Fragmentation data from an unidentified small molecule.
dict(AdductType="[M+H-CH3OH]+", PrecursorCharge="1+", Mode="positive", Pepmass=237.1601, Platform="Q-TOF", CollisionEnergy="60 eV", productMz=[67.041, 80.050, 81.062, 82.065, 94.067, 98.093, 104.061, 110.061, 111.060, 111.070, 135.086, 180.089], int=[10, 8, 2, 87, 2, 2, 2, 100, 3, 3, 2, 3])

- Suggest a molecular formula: C14H24N2O3
- SMILES: COCCN1CC(C(=O)N2CCCC(C)C2)CC1=O
